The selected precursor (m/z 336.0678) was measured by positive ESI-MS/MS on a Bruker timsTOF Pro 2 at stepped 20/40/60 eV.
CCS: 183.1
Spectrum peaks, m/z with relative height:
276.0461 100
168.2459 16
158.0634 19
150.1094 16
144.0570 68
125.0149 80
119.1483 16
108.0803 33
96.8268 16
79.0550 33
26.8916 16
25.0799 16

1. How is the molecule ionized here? [M+H]+
2. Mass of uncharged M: 335.0594
3. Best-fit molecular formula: C13H18ClNO5S
4. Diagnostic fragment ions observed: 125.0149 = chlorobenzyl
5. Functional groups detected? ester; alcohol; methoxy; sulfonamide; benzene ring; aryl chloride
6. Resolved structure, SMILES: COC(=O)C(CO)NS(=O)(=O)c1cc(C(C)C)ccc1Cl
